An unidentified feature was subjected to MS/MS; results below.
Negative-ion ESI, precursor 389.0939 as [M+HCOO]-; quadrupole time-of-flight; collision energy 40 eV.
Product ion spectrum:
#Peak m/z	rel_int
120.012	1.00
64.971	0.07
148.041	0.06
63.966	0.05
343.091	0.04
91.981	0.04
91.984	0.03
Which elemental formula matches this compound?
C15H21ClN2O3S
Enter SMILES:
CC(C)(NC(=O)CCN1CCCS1(=O)=O)c1cccc(Cl)c1
